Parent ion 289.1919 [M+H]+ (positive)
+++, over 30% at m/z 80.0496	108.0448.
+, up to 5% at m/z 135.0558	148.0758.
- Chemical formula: C17H24N2O2
- Which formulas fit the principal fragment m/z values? 108.0448 C6H6NO+, 80.0496 C5H6N+
- Structural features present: amide, pyridine
- Give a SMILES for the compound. Cc1cc(O)nc(C(=O)N(C2CCC(C)CC2)C2CC2)c1
- Instrument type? Bruker timsTOF Pro 2
- Collision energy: 60 eV
- CCS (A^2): 171.8
